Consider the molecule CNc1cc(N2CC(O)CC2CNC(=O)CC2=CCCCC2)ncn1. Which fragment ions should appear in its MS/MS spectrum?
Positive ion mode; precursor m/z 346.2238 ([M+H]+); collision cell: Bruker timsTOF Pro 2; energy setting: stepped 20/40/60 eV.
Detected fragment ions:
    productMz: 95.0862; abundance: 8; ann: C7H11+
    productMz: 149.0829; abundance: 8; ann: C7H9N4+
    productMz: 189.1141; abundance: 21; ann: C10H13N4+
    productMz: 207.1246; abundance: 51; ann: C10H15N4O+
    productMz: 224.1511; abundance: 10; ann: C10H18N5O+
    productMz: 250.1303; abundance: 11; ann: C11H16N5O2+
    productMz: 346.2243; abundance: 100; ann: C18H28N5O2+
CCS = 189.5
